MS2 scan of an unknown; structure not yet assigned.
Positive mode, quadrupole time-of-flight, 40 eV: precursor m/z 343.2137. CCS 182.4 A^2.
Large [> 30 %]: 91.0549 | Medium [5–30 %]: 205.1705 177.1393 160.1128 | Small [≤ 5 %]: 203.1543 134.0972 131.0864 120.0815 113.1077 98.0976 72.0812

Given [M+H]+, one obtains M = 343.2137 - 1.0073 = 342.2064 Da.
Entry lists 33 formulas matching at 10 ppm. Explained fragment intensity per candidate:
C19H26N4O2 +2.5 ppm, 99%
C14H27ClN8 +5.0 ppm, 99%
C14H24F2N8 -8.1 ppm, 99%
C24H26N2 -9.3 ppm, 99%
C24H26N2 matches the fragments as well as C19H26N4O2; still, the formula is C19H26N4O2 (+2.5 ppm, RDBE 9).
Taking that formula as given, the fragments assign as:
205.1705 C13H21N2+, loss of C6H6N2O2
177.1393 C11H17N2+, loss of C8H10N2O2
160.1128 C11H14N+, loss of C8H13N3O2
131.0864 C10H11+, loss of C9H16N4O2
120.0815 C8H10N+, loss of C11H17N3O2
91.0549 C7H7+, loss of C12H20N4O2; benzyl/tropylium
Compound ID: 3-(1-benzylpyrrolidin-3-yl)-3-ethyl-1-[(3-methyl-1,2-oxazol-5-yl)methyl]urea; molecular formula C19H26N4O2; SMILES CCN(C(=O)NCc1cc(C)no1)C1CCN(Cc2ccccc2)C1
